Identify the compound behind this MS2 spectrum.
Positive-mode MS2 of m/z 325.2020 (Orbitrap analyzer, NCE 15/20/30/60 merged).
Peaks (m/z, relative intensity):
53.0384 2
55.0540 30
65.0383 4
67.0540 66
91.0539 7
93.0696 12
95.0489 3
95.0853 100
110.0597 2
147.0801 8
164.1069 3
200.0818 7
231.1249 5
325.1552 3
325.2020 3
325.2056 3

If [M+H]+ is correct, the neutral compound is 325.2020 - 1.0073 = 324.1947 Da.
12 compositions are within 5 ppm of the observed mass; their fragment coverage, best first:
C19H24N4O -0.9 ppm, 100%
C9H22F2N10O +0.3 ppm, 97%
C16H25FN4O2 -4.4 ppm, 97%
Fragment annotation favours C19H24N4O, with a -0.9 ppm error and RDBE of 10.
Identify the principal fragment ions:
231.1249 C12H15N4O+, loss of C7H10
200.0818 C11H10N3O+, loss of C8H15N
95.0853 C7H11+, loss of C12H14N4O
93.0696 C7H9+, loss of C12H16N4O
91.0539 C7H7+, loss of C12H18N4O
67.0540 C5H7+, loss of C14H18N4O
65.0383 C5H5+, loss of C14H20N4O
55.0540 C4H7+, loss of C15H18N4O
All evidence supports C19H24N4O with the connectivity Cc1cn(-c2ccccc2)nc1NC(=O)N(C)C(C1CC1)C1CC1.
